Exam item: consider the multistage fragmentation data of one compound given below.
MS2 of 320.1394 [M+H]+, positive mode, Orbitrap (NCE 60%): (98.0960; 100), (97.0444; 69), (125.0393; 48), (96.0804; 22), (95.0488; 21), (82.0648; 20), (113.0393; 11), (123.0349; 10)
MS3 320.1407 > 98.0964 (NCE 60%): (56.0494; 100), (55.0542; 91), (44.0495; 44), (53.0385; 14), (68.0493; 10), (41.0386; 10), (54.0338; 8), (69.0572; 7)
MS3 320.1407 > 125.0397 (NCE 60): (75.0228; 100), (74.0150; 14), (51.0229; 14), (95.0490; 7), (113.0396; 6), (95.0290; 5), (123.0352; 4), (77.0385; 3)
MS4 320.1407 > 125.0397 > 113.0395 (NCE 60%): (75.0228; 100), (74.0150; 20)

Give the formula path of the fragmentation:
C16H19FN3O3+ -(C10H7FN2O3)-> C6H12N+
C16H19FN3O3+ -(C9H13N3O2)-> C7H6FO+ -(C)-> C6H6FO+
Deduce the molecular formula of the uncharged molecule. C16H18FN3O3. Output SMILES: O=C(COc1ccccc1F)N1CCCCCC1c1ncon1.
